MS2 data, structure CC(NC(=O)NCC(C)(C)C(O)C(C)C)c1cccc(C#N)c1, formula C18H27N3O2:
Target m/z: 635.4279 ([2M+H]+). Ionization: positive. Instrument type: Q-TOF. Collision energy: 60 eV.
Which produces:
    128.1440(1.00)
    111.1178(0.42)
    130.0664(0.35)
    146.1566(0.34)
    190.0979(0.25)
    160.0751(0.19)
    187.0512(0.13)
    151.0758(0.09)
CCS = 251.4
